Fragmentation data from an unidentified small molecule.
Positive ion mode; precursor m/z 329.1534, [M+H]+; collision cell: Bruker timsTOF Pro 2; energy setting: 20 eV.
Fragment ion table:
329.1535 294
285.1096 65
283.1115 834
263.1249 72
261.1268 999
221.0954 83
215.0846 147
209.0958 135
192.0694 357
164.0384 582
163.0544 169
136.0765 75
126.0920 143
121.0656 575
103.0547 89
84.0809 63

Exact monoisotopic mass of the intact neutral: 328.1457
Write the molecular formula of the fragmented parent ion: C15H25N2O4S+
Detected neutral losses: C2H6O (ethanol) to 283.1115
Molecular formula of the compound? C15H24N2O4S
Compute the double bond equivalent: 5
Anyone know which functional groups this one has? sulfonamide; piperidine; pyrrolidine; furan
Candidate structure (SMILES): CCOC1CCCN(S(=O)(=O)N2CCCC2c2ccco2)C1
